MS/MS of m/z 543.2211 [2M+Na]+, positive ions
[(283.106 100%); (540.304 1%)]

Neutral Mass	260.1161
Formula	C14H16N2O3
Fragments	283.106 C14H16N2NaO3+
Instrument	Bruker timsTOF Pro 2
Collision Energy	20 eV
Ccs	223.5
